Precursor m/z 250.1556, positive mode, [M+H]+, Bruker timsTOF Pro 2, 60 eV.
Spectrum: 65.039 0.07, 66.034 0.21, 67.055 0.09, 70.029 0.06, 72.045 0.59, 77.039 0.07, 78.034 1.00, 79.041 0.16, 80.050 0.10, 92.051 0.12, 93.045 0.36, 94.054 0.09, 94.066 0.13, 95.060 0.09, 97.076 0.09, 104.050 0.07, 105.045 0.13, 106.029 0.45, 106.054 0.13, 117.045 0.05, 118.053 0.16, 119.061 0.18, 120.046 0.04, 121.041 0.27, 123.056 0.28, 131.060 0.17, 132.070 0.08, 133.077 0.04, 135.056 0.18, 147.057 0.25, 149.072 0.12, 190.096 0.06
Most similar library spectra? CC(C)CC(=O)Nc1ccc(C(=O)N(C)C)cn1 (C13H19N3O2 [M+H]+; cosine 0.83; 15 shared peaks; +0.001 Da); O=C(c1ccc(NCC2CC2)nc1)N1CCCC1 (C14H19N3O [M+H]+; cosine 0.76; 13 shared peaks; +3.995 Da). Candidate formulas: C13H19N3O2 (+2.4 ppm), C11H24NO3P (-4.2 ppm), C8H20ClN7 (+5.8 ppm); 5 CHNOPSFCl formulas within 10 ppm. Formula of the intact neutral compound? C13H19N3O2. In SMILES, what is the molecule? CN(C)C(=O)c1ccc(NCC2CCCO2)nc1. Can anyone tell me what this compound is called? N,N-dimethyl-6-({[(2R)-oxolan-2-yl]methyl}amino)pyridine-3-carboxamide.
